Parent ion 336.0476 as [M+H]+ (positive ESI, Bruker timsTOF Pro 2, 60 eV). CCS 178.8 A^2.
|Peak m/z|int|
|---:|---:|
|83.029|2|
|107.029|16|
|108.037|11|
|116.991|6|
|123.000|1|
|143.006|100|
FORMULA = C13H15ClFNO4S
GROUPS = ester; tertiary amine; benzene ring; aryl fluoride; aryl chloride
NAME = (2-chloro-6-fluorophenyl)methyl 2-(1,1-dioxo-1lambda6-thiomorpholin-4-yl)acetate
SMILES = O=C(CN1CCS(=O)(=O)CC1)OCc1c(F)cccc1Cl
